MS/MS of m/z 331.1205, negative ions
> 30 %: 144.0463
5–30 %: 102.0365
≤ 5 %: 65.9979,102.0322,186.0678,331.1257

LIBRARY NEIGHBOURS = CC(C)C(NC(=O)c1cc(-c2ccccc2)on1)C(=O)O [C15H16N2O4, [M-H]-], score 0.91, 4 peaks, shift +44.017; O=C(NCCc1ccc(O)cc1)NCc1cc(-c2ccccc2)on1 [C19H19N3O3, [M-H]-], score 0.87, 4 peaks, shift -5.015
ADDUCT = [M-H]-
NEUTRAL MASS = 332.1273
CANDIDATE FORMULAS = C19H16N4O2 (+1.4 ppm), C15H25Cl2F3 (-2.3 ppm), C11H26ClN2O5P (+3.0 ppm), C18H21ClN2O2 (-4.2 ppm), C13H24ClF3N2S (-6.9 ppm); 66 CHNOPSFCl formulas within 10 ppm
FORMULA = C19H16N4O2
PRECURSOR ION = C19H15N4O2-
FRAGMENTS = 186.0678 C10H8N3O-, 144.0463 C9H6NO-
SMILES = C#CCNC(=O)c1ccc(NCc2cc(-c3ccccc3)on2)nc1
NAME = 6-{[(5-phenyl-1,2-oxazol-3-yl)methyl]amino}-N-(prop-2-yn-1-yl)pyridine-3-carboxamide
INSTRUMENT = Bruker timsTOF Pro 2
COLLISION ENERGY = 20/40/60 eV combined
CCS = 189.9
